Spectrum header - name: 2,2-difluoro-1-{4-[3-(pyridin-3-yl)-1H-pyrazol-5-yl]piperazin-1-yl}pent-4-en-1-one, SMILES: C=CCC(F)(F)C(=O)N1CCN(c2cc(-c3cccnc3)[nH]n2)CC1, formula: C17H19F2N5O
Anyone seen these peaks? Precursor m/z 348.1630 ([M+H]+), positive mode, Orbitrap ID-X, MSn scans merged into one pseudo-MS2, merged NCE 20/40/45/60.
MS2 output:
strong (>30%): 187.0978 212.0932 227.1166 117.0572
medium (5-30%): 348.1620 89.0385 116.0494 173.0822
